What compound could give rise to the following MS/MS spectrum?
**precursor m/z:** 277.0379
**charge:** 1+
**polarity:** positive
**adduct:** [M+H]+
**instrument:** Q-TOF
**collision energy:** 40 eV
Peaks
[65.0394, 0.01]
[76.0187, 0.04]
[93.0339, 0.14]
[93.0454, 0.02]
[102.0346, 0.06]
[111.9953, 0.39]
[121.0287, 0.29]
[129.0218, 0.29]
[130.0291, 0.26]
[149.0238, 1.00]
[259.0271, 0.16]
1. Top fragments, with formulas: 149.0238 C8H5O3+; 130.0291 C8H4NO+; 129.0218 C5H6ClN2+; 121.0287 C7H5O2+; 111.9953 C5H3ClN+
2. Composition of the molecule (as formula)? C13H9ClN2O3
3. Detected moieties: carboxylic acid, amide, benzene ring, pyridine, aryl chloride
4. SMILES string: O=C(O)c1ccccc1C(=O)Nc1ccc(Cl)cn1
5. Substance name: 2-[(5-chloropyridin-2-yl)carbamoyl]benzoic acid
